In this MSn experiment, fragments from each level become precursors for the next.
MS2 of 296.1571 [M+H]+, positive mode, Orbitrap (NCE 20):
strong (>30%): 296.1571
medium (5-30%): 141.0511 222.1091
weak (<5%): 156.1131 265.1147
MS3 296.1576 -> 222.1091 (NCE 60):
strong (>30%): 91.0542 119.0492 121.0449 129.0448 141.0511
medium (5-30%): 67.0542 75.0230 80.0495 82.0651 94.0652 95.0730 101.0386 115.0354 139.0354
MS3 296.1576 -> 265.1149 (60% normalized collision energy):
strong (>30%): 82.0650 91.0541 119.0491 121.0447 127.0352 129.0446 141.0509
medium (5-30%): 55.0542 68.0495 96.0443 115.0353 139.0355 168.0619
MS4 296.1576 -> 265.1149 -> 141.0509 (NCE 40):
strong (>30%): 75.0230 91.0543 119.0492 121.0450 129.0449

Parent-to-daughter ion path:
C15H20F2N3O+ -(C2H6N2O)-> C13H14F2N+
C15H20F2N3O+ -(CH5N)-> C14H15F2N2O+ -(C6H8N2O)-> C8H7F2+
1. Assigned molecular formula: C15H19F2N3O
2. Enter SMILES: CN1C(=O)NC2CN(CCc3ccc(F)c(F)c3)CCC21
